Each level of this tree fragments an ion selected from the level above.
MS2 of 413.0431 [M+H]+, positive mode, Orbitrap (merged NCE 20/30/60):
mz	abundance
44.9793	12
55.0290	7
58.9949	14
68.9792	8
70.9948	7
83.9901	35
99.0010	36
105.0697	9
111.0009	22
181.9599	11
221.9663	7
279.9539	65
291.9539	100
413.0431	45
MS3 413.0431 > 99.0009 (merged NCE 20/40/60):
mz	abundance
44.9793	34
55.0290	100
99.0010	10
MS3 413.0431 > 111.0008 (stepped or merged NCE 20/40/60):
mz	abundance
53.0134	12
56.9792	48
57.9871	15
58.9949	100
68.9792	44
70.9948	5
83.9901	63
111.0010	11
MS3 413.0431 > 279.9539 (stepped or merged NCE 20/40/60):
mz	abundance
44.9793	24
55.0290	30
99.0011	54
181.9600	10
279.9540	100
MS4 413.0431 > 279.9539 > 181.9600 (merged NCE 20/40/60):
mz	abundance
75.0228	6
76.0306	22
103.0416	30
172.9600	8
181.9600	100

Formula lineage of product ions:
C19H18BrN4S+ -(C9H11N)-> C10H7BrN3S+
Question: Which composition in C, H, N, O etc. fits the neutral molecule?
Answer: C19H17BrN4S
Question: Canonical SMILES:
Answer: Brc1ccc(-c2nnc3sc(CNCCc4ccccc4)cn23)cc1
